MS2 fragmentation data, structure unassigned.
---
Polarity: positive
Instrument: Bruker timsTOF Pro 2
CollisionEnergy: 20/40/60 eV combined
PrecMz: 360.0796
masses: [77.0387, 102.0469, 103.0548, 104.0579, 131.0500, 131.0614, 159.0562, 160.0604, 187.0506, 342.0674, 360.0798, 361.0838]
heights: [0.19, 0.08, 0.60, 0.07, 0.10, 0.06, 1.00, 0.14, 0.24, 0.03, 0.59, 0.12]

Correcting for [M+H]+, the parent compound comes out at 360.0796 - 1.0073 = 359.0723 Da.
122 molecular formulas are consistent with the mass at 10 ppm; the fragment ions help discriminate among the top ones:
C12H9N9O5 -0.9 ppm, 95%
C17H11F2N3O4 +1.6 ppm, 95%
C11H13N5O9 +2.8 ppm, 95%
Fragment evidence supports C17H11F2N3O4 and C12H9N9O5 equally; accepted formula C17H11F2N3O4 at +1.6 ppm with RDBE 13.
Formulas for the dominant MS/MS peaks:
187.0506 C10H7N2O2+, loss of C7H5F2NO2
77.0387 C6H5+, loss of C11H7F2N3O4; phenyl
Bond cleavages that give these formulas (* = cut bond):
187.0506 *C(=O)Cc1n[nH]c(=O)c2ccccc12
Best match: O=C(Cc1n[nH]c(=O)c2ccccc12)Nc1ccc2c(c1)OC(F)(F)O2 [C17H11F2N3O4]
